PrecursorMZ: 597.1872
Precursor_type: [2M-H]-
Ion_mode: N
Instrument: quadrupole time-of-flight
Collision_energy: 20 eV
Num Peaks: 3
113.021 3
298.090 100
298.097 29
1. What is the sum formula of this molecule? C14H15F2NO4
2. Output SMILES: O=C(O)CN(C(=O)c1cc(F)ccc1F)C1CCOCC1
